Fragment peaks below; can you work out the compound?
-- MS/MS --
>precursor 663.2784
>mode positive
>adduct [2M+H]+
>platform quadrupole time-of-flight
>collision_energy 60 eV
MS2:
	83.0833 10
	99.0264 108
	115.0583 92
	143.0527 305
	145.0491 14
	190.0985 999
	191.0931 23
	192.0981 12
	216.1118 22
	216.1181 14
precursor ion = C34H43N6O4S2+
formula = C17H21N3O2S
smiles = Cc1c[nH]c(=O)n1-c1cccc(NC(=O)CC2CCSCC2)c1
